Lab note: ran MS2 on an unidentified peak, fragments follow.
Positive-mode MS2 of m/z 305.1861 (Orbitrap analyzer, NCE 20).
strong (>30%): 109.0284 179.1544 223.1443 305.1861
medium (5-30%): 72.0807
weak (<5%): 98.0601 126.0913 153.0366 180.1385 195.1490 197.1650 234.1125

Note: [M+H]+ assumed; M = 305.1861 - 1.0073 = 304.1788 Da.
Within 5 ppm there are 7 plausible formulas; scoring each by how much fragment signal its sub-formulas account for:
C17H24N2O3 +0.4 ppm, 99%
C15H26F2N2S +1.1 ppm, 43%
C12H25ClN6O +3.2 ppm, 63%
C14H25FN2O4 -3.3 ppm, 47%
C11H25N6O2P +3.8 ppm, 99%
Equal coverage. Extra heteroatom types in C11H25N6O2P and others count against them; C17H24N2O3 stands (+0.4 ppm, RDBE 7).
Top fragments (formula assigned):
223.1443 C12H19N2O2+, loss of C5H6O
197.1650 C11H21N2O+, loss of C6H4O2
179.1544 C11H19N2+, loss of C6H6O3
109.0284 C6H5O2+, loss of C11H20N2O
72.0807 C4H10N+, loss of C13H15NO3
Fragment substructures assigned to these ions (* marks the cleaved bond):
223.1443 *C(=O)N1CCC(CC(=O)N2CCCC2)CC1
197.1650 *N1CCC(CC(=O)N2CCCC2)CC1
109.0284 *C(=O)c1ccoc1C
72.0807 *N1CCCC1
Verdict: Cc1occc1C(=O)N1CCC(CC(=O)N2CCCC2)CC1 (formula C17H24N2O3).
